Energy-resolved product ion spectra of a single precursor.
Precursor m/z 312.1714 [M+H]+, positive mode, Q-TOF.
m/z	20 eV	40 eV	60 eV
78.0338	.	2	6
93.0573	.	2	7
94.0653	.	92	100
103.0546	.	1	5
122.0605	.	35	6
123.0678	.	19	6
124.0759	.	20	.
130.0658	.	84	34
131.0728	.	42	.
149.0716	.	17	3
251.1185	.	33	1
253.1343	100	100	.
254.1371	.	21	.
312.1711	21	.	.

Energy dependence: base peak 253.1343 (C16H17N2O+) at low CE -> 94.0653 (C6H8N+) at high CE.
{"formula": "C18H21N3O2", "smiles": "CNC(=O)C1Cc2ccccc2CN1Cc1ccn(C)c(=O)c1"}
